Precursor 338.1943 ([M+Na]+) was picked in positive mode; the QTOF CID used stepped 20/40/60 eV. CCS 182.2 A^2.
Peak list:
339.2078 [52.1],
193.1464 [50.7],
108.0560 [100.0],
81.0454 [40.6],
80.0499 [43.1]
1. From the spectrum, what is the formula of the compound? C17H25N5O
2. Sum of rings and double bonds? 8
3. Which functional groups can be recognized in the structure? nitrile, urea, pyrazole
4. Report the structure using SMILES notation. CC(C1CC1)n1cc(NC(=O)NCC2CCC(C#N)CC2)cn1
